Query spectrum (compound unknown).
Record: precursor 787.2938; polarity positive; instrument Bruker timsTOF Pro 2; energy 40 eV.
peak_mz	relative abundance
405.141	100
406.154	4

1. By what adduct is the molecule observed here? [2M+Na]+
2. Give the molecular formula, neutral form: C17H18F4N6
3. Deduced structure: Cc1cc(NCC(c2ccc(F)cc2)N(C)C)n2nc(C(F)(F)F)nc2n1
